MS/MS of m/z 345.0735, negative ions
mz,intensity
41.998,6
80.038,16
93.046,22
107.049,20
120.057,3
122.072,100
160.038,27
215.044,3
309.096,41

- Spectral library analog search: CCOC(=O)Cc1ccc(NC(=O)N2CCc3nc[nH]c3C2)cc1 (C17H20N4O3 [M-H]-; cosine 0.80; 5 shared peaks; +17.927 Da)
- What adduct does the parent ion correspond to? [M+Cl]-
- Neutral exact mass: 310.1041
- Neutral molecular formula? C14H13F3N4O
- RDBE: 9
- What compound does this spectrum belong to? N-[2-(TRIFLUOROMETHYL)PHENYL]-1H,4H,5H,6H,7H-IMIDAZO[4,5-C]PYRIDINE-5-CARBOXAMIDE
- Suggested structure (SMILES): O=C(Nc1ccccc1C(F)(F)F)N1CCc2nc[nH]c2C1
- Which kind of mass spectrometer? Orbitrap ID-X, MSn scans merged into one pseudo-MS2
- Energy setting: merged NCE 15/20/40/60
